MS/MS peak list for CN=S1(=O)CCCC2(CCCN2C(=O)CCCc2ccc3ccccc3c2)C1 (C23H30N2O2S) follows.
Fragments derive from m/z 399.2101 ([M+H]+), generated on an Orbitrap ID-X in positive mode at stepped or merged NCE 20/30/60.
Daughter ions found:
- 83.073 [27] C5H9N+
- 96.081 [16] C6H10N+
- 97.088 [20] C6H11N+
- 122.096 [26] C8H12N+
- 124.075 [33] C7H10NO+
- 124.112 [22] C8H14N+
- 125.083 [18] C7H11NO+
- 136.076 [12] C8H10NO+
- 138.091 [16] C8H12NO+
- 141.070 [24] C11H9+
- 152.107 [13] C9H14NO+
- 167.130 [26] C10H17NO+
- 172.079 [56] C8H14NOS+
- 173.107 [15]
- 180.138 [21] C11H18NO+
- 218.129 [16]
- 278.154 [22] C19H20NO+
- 320.201 [100] C22H26NO+
- 399.210 [90] C23H31N2O2S+
